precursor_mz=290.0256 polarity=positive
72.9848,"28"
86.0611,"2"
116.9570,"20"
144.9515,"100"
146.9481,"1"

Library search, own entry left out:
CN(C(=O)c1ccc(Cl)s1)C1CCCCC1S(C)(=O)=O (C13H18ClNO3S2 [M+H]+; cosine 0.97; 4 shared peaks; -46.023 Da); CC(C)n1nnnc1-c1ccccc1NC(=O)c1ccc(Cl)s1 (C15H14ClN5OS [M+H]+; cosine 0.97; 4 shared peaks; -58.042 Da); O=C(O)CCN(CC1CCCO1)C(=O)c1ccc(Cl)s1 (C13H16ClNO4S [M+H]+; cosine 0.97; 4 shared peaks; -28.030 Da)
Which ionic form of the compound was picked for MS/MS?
[M+H]+
Neutral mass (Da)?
289.0176
Formula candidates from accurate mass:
C11H12ClNO4S (+2.7 ppm), C9H8FN3O5S (+5.0 ppm), C12H10F3NS2 (-8.1 ppm); 53 CHNOPSFCl formulas within 10 ppm
Elemental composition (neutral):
C11H12ClNO4S
Formula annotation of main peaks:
144.9515 C5H2ClOS+; 116.9570 C4H2ClS+
Which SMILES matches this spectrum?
O=C(O)CC1COCCN1C(=O)c1ccc(Cl)s1
MS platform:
Bruker timsTOF Pro 2
Collision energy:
60 eV
